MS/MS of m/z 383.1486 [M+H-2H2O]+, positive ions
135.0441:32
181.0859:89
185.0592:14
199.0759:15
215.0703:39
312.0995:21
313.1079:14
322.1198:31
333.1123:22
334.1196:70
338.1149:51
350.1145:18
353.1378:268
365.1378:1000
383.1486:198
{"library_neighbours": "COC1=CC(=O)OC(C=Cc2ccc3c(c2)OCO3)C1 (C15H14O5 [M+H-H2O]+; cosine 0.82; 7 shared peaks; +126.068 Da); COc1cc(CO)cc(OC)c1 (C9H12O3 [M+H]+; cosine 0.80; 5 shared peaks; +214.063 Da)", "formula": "C22H26O8", "precursor_ion": "C22H23O6+", "fragments": "365.1378 C22H21O5+, 353.1378 C21H21O5+, 338.1149 C20H18O5+, 334.1196 C21H18O4+, 181.0859 C10H13O3+", "smiles": "COc1cc(C2c3cc4c(cc3C(O)C(CO)C2CO)OCO4)cc(OC)c1OC", "name": "Picropodophyllol", "instrument": "Orbitrap ID-X", "collision_energy": "NCE 15"}
